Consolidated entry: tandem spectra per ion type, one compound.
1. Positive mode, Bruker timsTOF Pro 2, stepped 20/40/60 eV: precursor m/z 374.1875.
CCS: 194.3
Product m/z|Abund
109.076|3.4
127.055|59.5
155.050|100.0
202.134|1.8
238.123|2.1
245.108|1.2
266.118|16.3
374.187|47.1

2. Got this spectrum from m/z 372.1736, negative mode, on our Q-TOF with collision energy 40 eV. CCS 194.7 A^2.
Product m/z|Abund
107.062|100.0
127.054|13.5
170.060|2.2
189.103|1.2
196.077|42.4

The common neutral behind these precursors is 373.1802 from 374.1875 as [M+H]+; 373.1809 from 372.1736 as [M-H]-.
Question: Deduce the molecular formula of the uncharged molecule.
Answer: C23H23N3O2
Question: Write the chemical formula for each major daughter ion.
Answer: from the [M+H]+ precursor, 266.118 C17H16NO2+, 155.050 C11H7O+, 127.055 C10H7+, 109.076 C6H9N2+
Question: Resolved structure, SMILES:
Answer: Cc1ccc(NC(=O)C2CCCN(C(=O)c3ccc4ccccc4c3)C2)nc1
Question: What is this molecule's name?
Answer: N-(5-methylpyridin-2-yl)-1-(naphthalene-2-carbonyl)piperidine-3-carboxamide
